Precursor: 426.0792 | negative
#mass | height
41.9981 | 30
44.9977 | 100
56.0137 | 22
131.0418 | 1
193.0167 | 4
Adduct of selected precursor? [M+HCOO]-
Possible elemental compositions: C10H22Cl2FN5O3S (+1.5 ppm), C16H14ClF2N5O2 (+1.5 ppm), C18H14F3NO5 (-3.7 ppm); 75 CHNOPSFCl formulas within 5 ppm
Give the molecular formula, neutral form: C16H14ClF2N5O2
Write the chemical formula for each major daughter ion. 56.0137 C2H2NO-, 41.9981 CNO-
Are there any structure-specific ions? 41.9981 = cyanate
SMILES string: Cn1cc(C(=O)NCCc2nc(-c3ccc(Cl)cc3)no2)c(C(F)F)n1
MS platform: Orbitrap ID-X
CE: NCE 60
